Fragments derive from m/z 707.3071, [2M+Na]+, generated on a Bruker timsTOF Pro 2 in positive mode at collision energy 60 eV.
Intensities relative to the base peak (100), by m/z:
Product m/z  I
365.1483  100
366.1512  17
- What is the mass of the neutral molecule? 342.1580
- Deduce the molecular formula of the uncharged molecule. C19H22N2O4
